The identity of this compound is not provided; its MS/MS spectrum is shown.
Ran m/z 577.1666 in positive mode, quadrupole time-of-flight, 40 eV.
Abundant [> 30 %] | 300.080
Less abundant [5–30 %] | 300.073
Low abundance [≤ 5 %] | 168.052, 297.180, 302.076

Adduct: [2M+Na]+
Formula: C13H15N3O2S
Smiles: c1cccc(-n2cnc(SC(C)C(=O)OCC)n2)c1
